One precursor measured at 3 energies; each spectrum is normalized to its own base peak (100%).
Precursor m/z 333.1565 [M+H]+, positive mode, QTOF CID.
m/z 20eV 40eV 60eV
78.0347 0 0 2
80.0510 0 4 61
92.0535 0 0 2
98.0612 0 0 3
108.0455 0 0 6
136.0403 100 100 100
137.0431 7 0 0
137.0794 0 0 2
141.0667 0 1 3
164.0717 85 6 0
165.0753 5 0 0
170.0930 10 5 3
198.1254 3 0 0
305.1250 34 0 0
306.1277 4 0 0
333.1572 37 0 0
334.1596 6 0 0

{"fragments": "305.1250 C14H17N4O4+, 164.0717 C9H10NO2+, 136.0403 C7H6NO2+, 80.0510 C5H6N+", "formula": "C16H20N4O4", "smiles": "CCOc1nccc(C)c1C(=O)N1CCCC2(C1)NC(=O)NC2=O", "name": "7-(2-ethoxy-4-methylpyridine-3-carbonyl)-1,3,7-triazaspiro[4.5]decane-2,4-dione"}
